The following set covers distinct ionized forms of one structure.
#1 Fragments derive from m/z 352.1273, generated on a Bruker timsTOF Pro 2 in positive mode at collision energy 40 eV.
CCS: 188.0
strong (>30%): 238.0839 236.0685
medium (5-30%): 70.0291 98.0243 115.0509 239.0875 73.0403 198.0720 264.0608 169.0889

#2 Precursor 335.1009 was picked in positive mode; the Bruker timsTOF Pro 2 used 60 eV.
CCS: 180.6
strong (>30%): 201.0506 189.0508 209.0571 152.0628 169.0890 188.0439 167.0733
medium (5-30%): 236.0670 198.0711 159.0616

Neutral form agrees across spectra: 351.1200 from 352.1273 as [M+H]+, 351.1202 from 335.1009 as [M+H-NH3]+.
formula: C17H16F3N3O2
fragments: from the [M+H]+ precursor, 238.0839 C13H11F3N+; 236.0685 C13H9F3N+; 115.0509 C4H7N2O2+; 98.0243 C4H4NO2+; 70.0291 C3H4NO+
smiles: NC(=O)NCCC(=O)Nc1ccc(-c2ccccc2)c(C(F)(F)F)c1
